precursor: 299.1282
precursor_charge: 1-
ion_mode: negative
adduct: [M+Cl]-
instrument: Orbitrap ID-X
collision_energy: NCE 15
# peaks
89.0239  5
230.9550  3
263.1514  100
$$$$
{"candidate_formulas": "C13H20N4O2 (+0.7 ppm), C13H28OS2 (+2.4 ppm), C10H21FN4O3 (-3.7 ppm); 4 CHNOPSFCl formulas within 5 ppm", "formula": "C13H20N4O2", "neutral_losses": "ClH (hydrogen chloride) to 263.1514", "name": "3-methoxy-3-methyl-N-(3-methylpyridazin-4-yl)piperidine-1-carboxamide", "smiles": "n1ccc(NC(=O)N2CCCC(C)(OC)C2)c(C)n1"}
